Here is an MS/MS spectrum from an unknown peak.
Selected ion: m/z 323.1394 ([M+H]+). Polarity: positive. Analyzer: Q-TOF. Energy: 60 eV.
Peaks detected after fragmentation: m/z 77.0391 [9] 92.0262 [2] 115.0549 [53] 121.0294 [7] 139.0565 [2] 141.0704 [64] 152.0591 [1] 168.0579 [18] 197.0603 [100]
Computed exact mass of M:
322.1317
State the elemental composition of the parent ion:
C19H19N2O3+
Which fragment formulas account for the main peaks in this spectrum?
197.0603 C13H9O2+; 168.0579 C12H8O+; 141.0704 C11H9+; 121.0294 C7H5O2+; 77.0391 C6H5+
Which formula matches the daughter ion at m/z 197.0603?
C13H9O2+
Neutral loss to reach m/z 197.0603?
C6H10N2O
Fingerprint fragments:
77.0391 = phenyl
Formula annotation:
C19H18N2O3
Sum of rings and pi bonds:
12
What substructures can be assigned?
amide; alcohol; nitrile; benzene ring; pyrrolidine
Give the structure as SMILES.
N#CCC1(O)CCN(C(=O)c2ccccc2Oc2ccccc2)C1
What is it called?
2-[3-hydroxy-1-(2-phenoxybenzoyl)pyrrolidin-3-yl]acetonitrile
